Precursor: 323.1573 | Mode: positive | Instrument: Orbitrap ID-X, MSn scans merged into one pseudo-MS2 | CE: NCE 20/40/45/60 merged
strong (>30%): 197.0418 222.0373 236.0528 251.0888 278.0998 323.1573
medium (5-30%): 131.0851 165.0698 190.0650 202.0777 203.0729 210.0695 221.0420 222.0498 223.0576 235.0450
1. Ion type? [M+H]+
2. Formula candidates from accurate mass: C20H22N2S (-1.1 ppm), C8H22F3N6O2P (+2.0 ppm), C17H20F2N2O2 (+2.3 ppm), C16H25ClF2O2 (-3.4 ppm); 22 CHNOPSFCl formulas within 5 ppm
3. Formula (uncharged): C20H22N2S
4. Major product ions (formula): 278.0998 C18H16NS+; 251.0888 C17H15S+; 236.0528 C15H10NS+; 222.0373 C14H8NS+; 221.0420 C15H9S+; 203.0729 C15H9N+; 202.0777 C16H10+; 197.0418 C13H9S+
5. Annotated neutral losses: C2H7N (dimethylamine or ethylamine) to 278.0998
6. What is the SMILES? CN(C)CCCC1c2ccccc2Sc2ccccc2C1C#N
